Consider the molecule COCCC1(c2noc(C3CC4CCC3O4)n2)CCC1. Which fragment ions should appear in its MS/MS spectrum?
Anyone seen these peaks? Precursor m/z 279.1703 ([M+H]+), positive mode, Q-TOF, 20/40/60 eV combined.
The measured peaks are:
(77.039) 18 C6H5+, (79.055) 32 C6H7+, (81.034) 14 C5H5O+, (81.071) 12 C6H9+, (95.061) 11 C5H7N2+, (97.065) 9 C6H9O+, (97.076) 6 C5H9N2+, (110.060) 10, (123.092) 48 C7H11N2+, (125.060) 9, (138.092) 17, (155.118) 40 C8H15N2O+, (175.087) 6 C10H11N2O+, (219.114) 10 C12H15N2O2+, (247.145) 100 C14H19N2O2+, (279.171) 60 C15H23N2O3+
